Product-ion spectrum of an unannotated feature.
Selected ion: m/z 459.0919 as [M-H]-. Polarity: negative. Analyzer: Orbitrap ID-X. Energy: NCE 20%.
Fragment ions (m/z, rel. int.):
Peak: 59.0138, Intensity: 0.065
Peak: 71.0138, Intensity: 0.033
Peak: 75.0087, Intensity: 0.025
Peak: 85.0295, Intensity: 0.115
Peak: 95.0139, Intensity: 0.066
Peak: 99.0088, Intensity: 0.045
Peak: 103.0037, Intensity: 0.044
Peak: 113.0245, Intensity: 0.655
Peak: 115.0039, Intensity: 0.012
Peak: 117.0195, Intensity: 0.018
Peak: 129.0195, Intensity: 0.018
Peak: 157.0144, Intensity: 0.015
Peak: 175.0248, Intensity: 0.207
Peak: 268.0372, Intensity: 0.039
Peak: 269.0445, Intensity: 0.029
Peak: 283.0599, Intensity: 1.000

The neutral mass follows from [M-H]- as 459.0919 + 1.0073 = 460.0992 Da.
Got 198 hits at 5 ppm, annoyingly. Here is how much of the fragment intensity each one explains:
C23H21FO7S -0.1 ppm, 100%
C19H12N10O5 -0.1 ppm, 100%
C11H13F5N10O5 +0.3 ppm, 100%
C15H17FN6O10 +0.3 ppm, 100%
C22H20O11 -3.0 ppm, 100%
Tied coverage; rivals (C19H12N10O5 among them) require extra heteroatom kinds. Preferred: C22H20O11, -3.0 ppm, RDBE 13.
Interpreting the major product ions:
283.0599 C16H11O5-, loss of an anhydro-hexuronic acid (C6H8O6)
175.0248 C6H7O6-, loss of C16H12O5; glucuronate minus water
113.0245 C5H5O3-, loss of C17H14O8; hexuronic-acid or hexose ring fragment
95.0139 C5H3O2-, loss of C17H16O9
85.0295 C4H5O2-, loss of C18H14O9
These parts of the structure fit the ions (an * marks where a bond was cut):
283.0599 *Oc1cc(O)c2c(=O)cc(-c3ccccc3)oc2c1OC
175.0248 *C1OC(C(=O)O)C(O)C(O)C1O
The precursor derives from Wogonoside (C22H20O11), SMILES c1(-c2cc(=O)c3c(O)cc(OC4OC(C(=O)O)C(O)C(O)C4O)c(OC)c3o2)ccccc1.
State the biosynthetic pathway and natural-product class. Shikimates and Phenylpropanoids; Flavonoids
